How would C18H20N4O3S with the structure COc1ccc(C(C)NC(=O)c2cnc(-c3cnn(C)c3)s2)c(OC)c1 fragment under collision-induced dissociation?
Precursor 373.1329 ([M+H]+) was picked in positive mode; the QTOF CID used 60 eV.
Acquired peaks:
125.0171 100; 98.0061 73; 166.0436 58; 105.0703 56; 165.0916 41;
103.0545 33; 139.0327 32; 151.0204 30
